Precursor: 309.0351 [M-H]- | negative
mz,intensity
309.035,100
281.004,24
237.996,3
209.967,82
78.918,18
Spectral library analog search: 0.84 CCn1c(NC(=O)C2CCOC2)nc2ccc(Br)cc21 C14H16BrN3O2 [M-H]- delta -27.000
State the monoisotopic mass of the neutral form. 310.0429
Which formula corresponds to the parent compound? C12H15BrN4O
Any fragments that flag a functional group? 78.918 = bromide
Groups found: amide, secondary amine, benzene ring, imidazole, aryl bromide
Translate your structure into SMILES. CCn1c(NC(=O)CNC)nc2ccc(Br)cc21
Name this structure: N-(6-bromo-1-ethyl-1H-1,3-benzodiazol-2-yl)-2-(methylamino)acetamide
Instrument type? Bruker timsTOF Pro 2
Collision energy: 20/40/60 eV combined
CCS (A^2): 164.7
